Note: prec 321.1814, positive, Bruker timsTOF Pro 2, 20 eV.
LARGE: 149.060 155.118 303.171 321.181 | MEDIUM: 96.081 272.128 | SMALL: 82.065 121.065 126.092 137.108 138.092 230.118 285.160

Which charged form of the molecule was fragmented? [M+H]+. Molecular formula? C17H24N2O4. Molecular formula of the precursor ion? C17H25N2O4+. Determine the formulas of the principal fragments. 303.171 C17H23N2O3+, 272.128 C16H18NO3+, 155.118 C8H15N2O+, 149.060 C9H9O2+, 138.092 C8H12NO+, 126.092 C7H12NO+, 96.081 C6H10N+, 82.065 C5H8N+. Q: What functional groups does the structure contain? amide; alcohol; methoxy; benzene ring; piperidine. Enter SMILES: CNC(=O)CC1(O)CCCN(C(=O)c2ccc(C)c(OC)c2)C1. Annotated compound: 2-[3-hydroxy-1-(3-methoxy-4-methylbenzoyl)piperidin-3-yl]-N-methylacetamide.
